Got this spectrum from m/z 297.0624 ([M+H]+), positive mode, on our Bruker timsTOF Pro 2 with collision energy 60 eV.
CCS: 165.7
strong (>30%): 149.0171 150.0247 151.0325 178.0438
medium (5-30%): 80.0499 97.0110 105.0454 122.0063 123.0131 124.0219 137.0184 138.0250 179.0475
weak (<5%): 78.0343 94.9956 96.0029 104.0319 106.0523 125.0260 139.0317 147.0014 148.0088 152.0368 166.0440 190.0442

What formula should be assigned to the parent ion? C12H11F2N4OS+. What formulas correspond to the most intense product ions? 178.0438 C8H8N3S+, 150.0247 C7H6N2S+, 149.0171 C7H5N2S+. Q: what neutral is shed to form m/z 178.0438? C4H3F2NO. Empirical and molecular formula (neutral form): C12H10F2N4OS. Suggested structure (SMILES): Cc1csc2ncnc(NCc3cc(C(F)F)on3)c12.
